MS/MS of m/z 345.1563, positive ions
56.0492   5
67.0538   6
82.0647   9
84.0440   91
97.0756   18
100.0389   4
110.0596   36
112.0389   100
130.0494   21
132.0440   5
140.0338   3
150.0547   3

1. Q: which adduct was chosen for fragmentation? [M+H]+
2. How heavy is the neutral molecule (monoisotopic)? 344.1485
3. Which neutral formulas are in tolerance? C17H26ClFN2S (+0.3 ppm), C17H20N4O4 (+1.7 ppm), C13H25FO9 (+2.2 ppm), C11H22F2N4O6 (-5.0 ppm); 29 CHNOPSFCl formulas within 5 ppm
4. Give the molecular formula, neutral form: C17H20N4O4
5. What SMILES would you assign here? Cc1cc(C)n(C(CNC(=O)CN2C(=O)CCC2=O)c2ccco2)n1
6. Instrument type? Orbitrap ID-X
7. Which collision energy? NCE 60
